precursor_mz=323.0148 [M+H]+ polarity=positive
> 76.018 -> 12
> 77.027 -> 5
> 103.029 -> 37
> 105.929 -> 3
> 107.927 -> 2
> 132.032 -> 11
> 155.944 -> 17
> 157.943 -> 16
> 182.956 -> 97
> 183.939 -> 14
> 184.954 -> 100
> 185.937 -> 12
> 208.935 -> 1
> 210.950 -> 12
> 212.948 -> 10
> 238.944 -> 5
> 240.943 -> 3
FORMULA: C12H11BrN4O2
FRAGMENTS: 210.950 C7H4BrN2O+, 182.956 C6H4BrN2+, 132.032 C7H4N2O+, 103.029 C6H3N2+
SMILES: CC(C)c1noc(-c2cc(Br)cc3[nH]c(=O)[nH]c23)n1
NAME: 6-bromo-4-[3-(propan-2-yl)-1,2,4-oxadiazol-5-yl]-2,3-dihydro-1H-1,3-benzodiazol-2-one
INSTRUMENT: Bruker timsTOF Pro 2
COLLISION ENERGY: 60 eV
CCS: 162.6
